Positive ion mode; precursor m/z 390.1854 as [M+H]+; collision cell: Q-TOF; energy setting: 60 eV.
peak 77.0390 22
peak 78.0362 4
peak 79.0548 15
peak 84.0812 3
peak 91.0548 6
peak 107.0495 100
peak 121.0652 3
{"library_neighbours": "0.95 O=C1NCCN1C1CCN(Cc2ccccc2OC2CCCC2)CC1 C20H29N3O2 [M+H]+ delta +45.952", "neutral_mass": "389.1773", "formula": "C20H27N3O3S", "precursor_ion": "C20H28N3O3S+", "smiles": "CC(C)Oc1ccccc1CNc1ncccc1S(=O)(=O)N1CCCCC1", "name": "3-(piperidine-1-sulfonyl)-N-{[2-(propan-2-yloxy)phenyl]methyl}pyridin-2-amine"}
